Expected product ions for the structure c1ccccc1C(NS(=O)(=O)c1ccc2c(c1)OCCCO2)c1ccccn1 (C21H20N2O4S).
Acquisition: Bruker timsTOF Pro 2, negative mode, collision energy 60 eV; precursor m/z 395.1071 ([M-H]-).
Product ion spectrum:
# > 30 %
149.0603 121.0294
# 5–30 %
213.0235 166.0647 150.0143 148.0518 119.0507 107.0510 105.0391 102.0353 94.0284 93.0345
